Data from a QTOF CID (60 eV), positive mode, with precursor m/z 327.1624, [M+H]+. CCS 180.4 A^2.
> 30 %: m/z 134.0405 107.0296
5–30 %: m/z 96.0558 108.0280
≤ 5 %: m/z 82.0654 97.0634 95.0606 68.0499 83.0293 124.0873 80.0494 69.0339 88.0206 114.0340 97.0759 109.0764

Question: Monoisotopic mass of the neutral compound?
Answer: 326.1543
Question: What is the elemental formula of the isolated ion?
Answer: C18H20FN4O+
Question: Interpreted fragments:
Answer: 134.0405 C8H5FN+; 107.0296 C7H4F+
Question: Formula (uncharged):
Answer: C18H19FN4O
Question: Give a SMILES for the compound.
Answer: N#Cc1cc(F)ccc1CN1CCCC(c2noc(C3CC3)n2)C1
